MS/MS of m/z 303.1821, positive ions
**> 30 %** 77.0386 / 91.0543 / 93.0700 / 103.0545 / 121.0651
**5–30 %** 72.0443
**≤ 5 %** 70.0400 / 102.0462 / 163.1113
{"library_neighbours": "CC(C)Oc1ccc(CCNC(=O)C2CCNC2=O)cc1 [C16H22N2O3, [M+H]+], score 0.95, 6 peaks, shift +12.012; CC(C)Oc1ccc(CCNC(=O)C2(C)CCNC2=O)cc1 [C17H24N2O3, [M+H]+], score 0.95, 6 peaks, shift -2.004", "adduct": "[M+H]+", "neutral_mass": "302.1743", "candidate_formulas": "C16H22N4O2 (+1.8 ppm), C13H23FN4O3 (-2.0 ppm), C11H23ClN8 (+4.6 ppm), C9H19FN10O (+6.9 ppm); 16 CHNOPSFCl formulas within 10 ppm", "formula": "C16H22N4O2", "precursor_ion": "C16H23N4O2+", "fragments": "121.0651 C8H9O+; 103.0545 C8H7+; 93.0700 C7H9+; 91.0543 C7H7+; 77.0386 C6H5+", "rdbe": "8", "smiles": "CC(C)Oc1cccc(C(C)NC(=O)CCn2cncn2)c1", "instrument": "Bruker timsTOF Pro 2", "collision_energy": "60 eV", "ccs": "165.6"}
